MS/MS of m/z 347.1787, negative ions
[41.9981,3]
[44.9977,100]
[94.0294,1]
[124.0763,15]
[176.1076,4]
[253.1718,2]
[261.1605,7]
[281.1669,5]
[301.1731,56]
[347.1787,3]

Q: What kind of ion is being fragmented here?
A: [M+HCOO]-
Q: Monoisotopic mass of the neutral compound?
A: 302.1806
Q: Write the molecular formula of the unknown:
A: C15H24F2N2O2
Q: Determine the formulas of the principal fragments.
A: 301.1731 C15H23F2N2O2-, 281.1669 C15H22FN2O2-, 261.1605 C15H21N2O2-, 176.1076 C11H14NO-, 124.0763 C7H10NO-
Q: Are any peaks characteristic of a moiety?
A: 41.9981 = cyanate
Q: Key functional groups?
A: amide
Q: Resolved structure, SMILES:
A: CC(C)NC(=O)C1CCCC(NC(=O)C2C(C)C2(F)F)C1
Q: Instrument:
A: Orbitrap ID-X
Q: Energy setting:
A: NCE 15/20/60 merged
